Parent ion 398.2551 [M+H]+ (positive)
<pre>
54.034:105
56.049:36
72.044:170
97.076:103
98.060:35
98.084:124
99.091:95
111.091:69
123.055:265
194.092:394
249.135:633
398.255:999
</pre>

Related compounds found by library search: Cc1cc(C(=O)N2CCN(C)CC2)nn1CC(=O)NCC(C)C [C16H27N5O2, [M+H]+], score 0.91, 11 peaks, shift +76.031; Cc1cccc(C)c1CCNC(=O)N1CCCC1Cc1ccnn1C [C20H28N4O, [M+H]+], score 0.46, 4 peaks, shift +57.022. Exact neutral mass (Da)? 397.2478. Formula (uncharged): C22H31N5O2. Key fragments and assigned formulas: 249.135 C12H17N4O2+, 194.092 C9H12N3O2+, 123.055 C6H7N2O+, 99.091 C5H11N2+, 98.084 C5H10N2+, 97.076 C5H9N2+, 72.044 C3H6NO+, 54.034 C3H4N+. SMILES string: CCCCN(C(=O)Cn1nc(C(=O)N2CCN(C)CC2)cc1C)c1ccccc1. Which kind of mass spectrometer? Orbitrap ID-X, MSn scans merged into one pseudo-MS2. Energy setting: stepped or merged NCE 20/40/45/60.
